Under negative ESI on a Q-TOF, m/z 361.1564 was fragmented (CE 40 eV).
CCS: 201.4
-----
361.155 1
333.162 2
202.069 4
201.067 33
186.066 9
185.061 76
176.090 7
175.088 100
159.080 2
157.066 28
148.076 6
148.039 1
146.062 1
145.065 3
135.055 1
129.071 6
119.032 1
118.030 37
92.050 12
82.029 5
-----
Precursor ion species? [M-H]-
Formula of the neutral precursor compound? C22H22N2O3
Can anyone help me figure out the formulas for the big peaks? 201.067 C11H9N2O2-; 185.061 C12H9O2-; 175.088 C10H11N2O-; 157.066 C11H9O-; 118.030 C7H4NO-
Groups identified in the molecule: amide, benzene ring, furan
2D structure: Cc1ccc2c(CC(=O)Nc3cccc(C(=O)NC4CC4)c3)coc2c1C
